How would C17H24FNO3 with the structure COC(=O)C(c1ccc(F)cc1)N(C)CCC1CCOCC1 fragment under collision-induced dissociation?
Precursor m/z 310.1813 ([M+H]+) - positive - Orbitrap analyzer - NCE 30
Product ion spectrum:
310.1818 0.05
250.1607 0.02
167.0505 0.74
142.1227 0.09
139.0554 1.00
113.0961 0.26
95.0855 0.02
